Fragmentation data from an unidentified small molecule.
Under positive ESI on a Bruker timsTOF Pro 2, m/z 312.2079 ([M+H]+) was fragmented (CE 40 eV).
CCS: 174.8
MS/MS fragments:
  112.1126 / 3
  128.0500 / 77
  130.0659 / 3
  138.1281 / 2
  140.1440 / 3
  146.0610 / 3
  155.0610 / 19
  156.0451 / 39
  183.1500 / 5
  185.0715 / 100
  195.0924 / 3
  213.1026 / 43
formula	C19H25N3O
smiles	CC1CCN(CCCNC(=O)c2nccc3ccccc23)CC1
name	N-[3-(4-methylpiperidin-1-yl)propyl]isoquinoline-1-carboxamide
